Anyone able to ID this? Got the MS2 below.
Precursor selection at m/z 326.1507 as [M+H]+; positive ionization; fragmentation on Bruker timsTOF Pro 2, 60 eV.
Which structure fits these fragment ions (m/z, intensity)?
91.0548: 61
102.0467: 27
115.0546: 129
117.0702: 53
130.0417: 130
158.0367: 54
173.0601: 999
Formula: C18H19N3O3
Smiles: CCc1ccc2occ(C(=O)NCCCn3cccnc3=O)c2c1
Name: 5-ethyl-N-[3-(2-oxo-1,2-dihydropyrimidin-1-yl)propyl]-1-benzofuran-3-carboxamide
